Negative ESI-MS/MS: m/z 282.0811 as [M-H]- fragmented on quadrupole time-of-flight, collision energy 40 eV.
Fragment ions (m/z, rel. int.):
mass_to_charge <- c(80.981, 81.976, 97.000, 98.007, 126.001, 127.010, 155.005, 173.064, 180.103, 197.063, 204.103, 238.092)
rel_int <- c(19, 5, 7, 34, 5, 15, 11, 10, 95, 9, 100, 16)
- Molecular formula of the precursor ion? C13H16NO4S-
- List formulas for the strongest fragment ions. 238.092 C12H16NO2S-; 155.005 C6H5NO2S-; 127.010 C5H5NOS-; 126.001 C5H4NOS-; 98.007 C4H4NS-; 97.000 C4H3NS-; 80.981 C4HS-
- Label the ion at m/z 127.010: C5H5NOS-
- From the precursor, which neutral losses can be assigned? CO2 (carbon dioxide) to 238.092
- Give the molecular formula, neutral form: C13H17NO4S
- Degree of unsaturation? 6
- Compound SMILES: O=C(COC1CCCCC1)Nc1cc(C(=O)O)cs1
